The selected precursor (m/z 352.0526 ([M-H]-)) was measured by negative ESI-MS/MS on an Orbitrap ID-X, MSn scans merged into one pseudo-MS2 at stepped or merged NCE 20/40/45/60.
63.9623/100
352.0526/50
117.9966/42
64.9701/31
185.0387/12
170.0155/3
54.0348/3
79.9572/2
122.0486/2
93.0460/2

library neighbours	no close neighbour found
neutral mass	353.0601
formula	C15H16ClN3O3S
fragments	185.0387 C7H9N2O2S-; 64.9701 HO2S-; 63.9623 O2S-
rdbe	9
smiles	Cc1ccc(Cl)cc1NC(=O)c1c2c(nn1C)CCS(=O)(=O)C2
